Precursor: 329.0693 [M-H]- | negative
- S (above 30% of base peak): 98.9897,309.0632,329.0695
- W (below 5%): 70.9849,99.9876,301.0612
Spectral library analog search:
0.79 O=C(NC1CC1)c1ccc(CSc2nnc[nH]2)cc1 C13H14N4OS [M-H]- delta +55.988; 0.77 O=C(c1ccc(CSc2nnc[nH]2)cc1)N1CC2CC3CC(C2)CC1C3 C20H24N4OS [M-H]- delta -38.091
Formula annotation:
C13H13F3N4OS
How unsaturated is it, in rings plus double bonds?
8
Annotated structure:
CN(CC(F)(F)F)C(=O)c1ccc(CSc2nnc[nH]2)cc1
Which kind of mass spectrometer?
Bruker timsTOF Pro 2
Which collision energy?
20 eV
CCS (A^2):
167.9
